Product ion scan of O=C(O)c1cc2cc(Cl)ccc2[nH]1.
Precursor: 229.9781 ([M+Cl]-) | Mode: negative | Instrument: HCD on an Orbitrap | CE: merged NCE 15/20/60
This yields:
# major
150.0111, 194.0011
# moderate
114.0347
